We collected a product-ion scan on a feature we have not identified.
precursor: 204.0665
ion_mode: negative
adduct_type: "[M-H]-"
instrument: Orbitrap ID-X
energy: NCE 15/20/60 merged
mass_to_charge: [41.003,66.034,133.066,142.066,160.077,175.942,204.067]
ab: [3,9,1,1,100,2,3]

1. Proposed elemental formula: C11H11NO3
2. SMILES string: O=C(O)CC1CC(c2ccccc2)=NO1
